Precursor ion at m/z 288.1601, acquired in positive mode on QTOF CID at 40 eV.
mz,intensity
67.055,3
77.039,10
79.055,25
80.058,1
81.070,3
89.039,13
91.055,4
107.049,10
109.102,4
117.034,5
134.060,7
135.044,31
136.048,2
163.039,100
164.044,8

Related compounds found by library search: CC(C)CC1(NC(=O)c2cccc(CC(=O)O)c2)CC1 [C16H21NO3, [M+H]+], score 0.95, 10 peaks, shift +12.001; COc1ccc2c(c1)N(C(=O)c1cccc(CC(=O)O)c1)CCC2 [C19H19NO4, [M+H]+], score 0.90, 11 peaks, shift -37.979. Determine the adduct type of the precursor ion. [M+H]+. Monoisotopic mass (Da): 287.1521. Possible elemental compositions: C10H21N7OS (0.0 ppm), C17H21NO3 (+2.4 ppm), C15H23F2NS (+3.1 ppm), C10H18FN7O2 (+7.7 ppm), C14H25NO3S (-9.4 ppm); 16 CHNOPSFCl formulas within 10 ppm. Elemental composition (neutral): C17H21NO3. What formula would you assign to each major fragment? 163.039 C9H7O3+; 135.044 C8H7O2+; 107.049 C7H7O+; 89.039 C7H5+; 79.055 C6H7+. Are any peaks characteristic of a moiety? 91.055 = benzyl/tropylium, 77.039 = phenyl. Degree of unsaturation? 8. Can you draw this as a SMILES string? C=C1CCC(CNC(=O)c2cccc(CC(=O)O)c2)CC1.
